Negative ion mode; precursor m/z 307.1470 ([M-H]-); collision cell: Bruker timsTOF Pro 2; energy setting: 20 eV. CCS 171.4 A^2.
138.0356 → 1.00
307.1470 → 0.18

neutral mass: 308.1536
candidate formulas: C16H21FN2O3 (+2.1 ppm), C11H25ClN6S (-2.3 ppm), C14H26FO4P (-3.2 ppm); 26 CHNOPSFCl formulas within 10 ppm
formula: C16H21FN2O3
fragments: 138.0356 C7H5FNO-
groups: amide; benzene ring; aryl fluoride
name: 4-fluoro-N-[3-(5-methyl-1,4-oxazepan-4-yl)-3-oxopropyl]benzamide
smiles: CC1CCOCCN1C(=O)CCNC(=O)c1ccc(F)cc1
